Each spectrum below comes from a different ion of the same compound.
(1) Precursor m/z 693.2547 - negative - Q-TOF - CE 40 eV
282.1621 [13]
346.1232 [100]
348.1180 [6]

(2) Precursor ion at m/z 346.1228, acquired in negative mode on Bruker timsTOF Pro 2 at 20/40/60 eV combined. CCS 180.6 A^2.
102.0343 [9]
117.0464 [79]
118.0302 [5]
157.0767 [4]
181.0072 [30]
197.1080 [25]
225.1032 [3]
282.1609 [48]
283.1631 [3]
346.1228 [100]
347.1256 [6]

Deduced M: 347.1310 from 693.2547 as [2M-H]-, 347.1301 from 346.1228 as [M-H]-.
Formula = C17H21N3O3S
Fragments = from the [M-H]- precursor, 181.0072 C7H5N2O2S-, 102.0343 C7H4N-
Smiles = N(C1(C(=O)NCC=C)CCCCC1)S(=O)(=O)c1ccc(C#N)cc1
